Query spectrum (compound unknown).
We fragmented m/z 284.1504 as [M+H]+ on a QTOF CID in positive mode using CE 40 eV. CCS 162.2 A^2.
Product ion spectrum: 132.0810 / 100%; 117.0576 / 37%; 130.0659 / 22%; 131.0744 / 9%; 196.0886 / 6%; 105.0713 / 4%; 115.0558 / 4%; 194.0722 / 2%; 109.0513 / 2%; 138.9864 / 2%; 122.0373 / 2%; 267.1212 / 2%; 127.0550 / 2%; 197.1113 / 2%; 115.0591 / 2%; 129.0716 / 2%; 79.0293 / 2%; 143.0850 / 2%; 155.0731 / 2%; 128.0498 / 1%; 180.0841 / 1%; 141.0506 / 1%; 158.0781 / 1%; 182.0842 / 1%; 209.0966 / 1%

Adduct [M+H]+ -> M = 284.1504 - 1.0073 = 283.1431 Da
Q: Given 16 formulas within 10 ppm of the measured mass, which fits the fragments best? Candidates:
C15H17N5O -0.7 ppm, 95%
C7H19ClFN9 -1.7 ppm, 87%
C12H18FN5O2 -4.7 ppm, 90%
C13H22N3O2P -6.5 ppm, 87%
C8H22N5O4P +7.7 ppm, 91%
The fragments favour C15H17N5O (-0.7 ppm; RDBE 10).
Fragment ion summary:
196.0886 C12H10N3+, loss of C3H8N2O
132.0810 C9H10N+, loss of C6H8N4O
131.0744 C9H9N+, loss of C6H9N4O
130.0659 C9H8N+, loss of C6H10N4O
117.0576 C8H7N+, loss of C7H11N4O
115.0558 C9H7+, loss of C6H11N5O
105.0713 C8H9+, loss of C7H9N5O
Parts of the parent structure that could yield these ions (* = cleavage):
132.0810 *Cc1ccc2c(c1)CNC2
131.0744 *Cc1ccc2c(c1)CNC2
130.0659 *Cc1ccc2c(c1)CNC2
117.0576 *c1ccc2c(c1)CNC2
All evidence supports C15H17N5O with the connectivity N(Cc1ccc2c(c1)CNC2)c1ccc(C(=O)NC)nn1.
